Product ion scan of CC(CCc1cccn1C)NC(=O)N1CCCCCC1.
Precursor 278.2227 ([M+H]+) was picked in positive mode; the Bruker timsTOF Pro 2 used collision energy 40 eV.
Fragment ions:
70.0653 7
81.0698 9
83.0857 48
94.0654 98
98.0967 50
100.1123 100
120.0808 8
122.0602 36
126.0917 79
136.1120 5
161.1074 6
179.1187 6
Ion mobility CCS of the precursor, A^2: 166.5
